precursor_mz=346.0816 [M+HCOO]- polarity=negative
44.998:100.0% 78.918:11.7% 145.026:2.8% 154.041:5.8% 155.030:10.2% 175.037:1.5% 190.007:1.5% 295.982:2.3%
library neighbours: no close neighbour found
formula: C13H11F4N3O
precursor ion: C14H12F4N3O3-
instrument: Orbitrap ID-X
collision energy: NCE 60
